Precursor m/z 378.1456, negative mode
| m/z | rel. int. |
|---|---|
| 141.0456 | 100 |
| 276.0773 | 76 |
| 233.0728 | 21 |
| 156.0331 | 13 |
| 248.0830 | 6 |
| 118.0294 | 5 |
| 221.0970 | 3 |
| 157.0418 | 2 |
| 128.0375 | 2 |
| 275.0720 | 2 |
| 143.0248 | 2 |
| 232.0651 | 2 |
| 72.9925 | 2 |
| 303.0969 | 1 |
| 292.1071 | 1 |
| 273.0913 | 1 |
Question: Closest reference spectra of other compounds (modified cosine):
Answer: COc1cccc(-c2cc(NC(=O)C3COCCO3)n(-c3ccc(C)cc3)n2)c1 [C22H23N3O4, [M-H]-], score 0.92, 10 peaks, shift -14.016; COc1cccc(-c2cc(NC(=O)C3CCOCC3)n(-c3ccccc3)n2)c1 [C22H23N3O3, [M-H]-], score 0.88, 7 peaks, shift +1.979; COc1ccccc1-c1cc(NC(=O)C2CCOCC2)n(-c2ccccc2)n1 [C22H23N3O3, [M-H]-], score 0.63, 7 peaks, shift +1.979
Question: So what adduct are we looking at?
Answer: [M-H]-
Question: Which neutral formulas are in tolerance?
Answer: C21H21N3O4 (-0.9 ppm), C16H21F4N3O3 (+2.6 ppm), C9H27ClFN9S2 (+6.7 ppm); 91 CHNOPSFCl formulas within 10 ppm
Question: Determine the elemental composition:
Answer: C21H21N3O4
Question: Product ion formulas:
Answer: 276.0773 C16H10N3O2-; 248.0830 C15H10N3O-; 233.0728 C15H9N2O-; 141.0456 C9H5N2-
Question: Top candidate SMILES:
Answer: COc1cccc(-c2cc(NC(=O)C3COCCO3)n(-c3ccccc3)n2)c1
Question: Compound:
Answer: N-[3-(3-methoxyphenyl)-1-phenyl-1H-pyrazol-5-yl]-1,4-dioxane-2-carboxamide
Question: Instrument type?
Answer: Bruker timsTOF Pro 2
Question: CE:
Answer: 60 eV
Question: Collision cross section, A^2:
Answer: 200.2
